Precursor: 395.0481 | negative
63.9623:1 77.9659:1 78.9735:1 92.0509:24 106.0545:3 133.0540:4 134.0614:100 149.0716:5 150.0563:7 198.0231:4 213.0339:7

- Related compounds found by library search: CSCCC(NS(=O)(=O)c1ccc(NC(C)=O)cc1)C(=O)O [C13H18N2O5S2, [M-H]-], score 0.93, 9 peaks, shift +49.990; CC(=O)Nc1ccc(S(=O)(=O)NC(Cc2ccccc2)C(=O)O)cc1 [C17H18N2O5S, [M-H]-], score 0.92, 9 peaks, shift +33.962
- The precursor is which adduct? [M-H]-
- What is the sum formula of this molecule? C17H17ClN2O5S
- Which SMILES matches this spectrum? O=C(C)Nc1ccc(S(=O)(=O)NC(Cc2ccc(Cl)cc2)C(=O)O)cc1
- MS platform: Bruker timsTOF Pro 2
- Collision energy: 60 eV
- CCS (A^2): 192.6
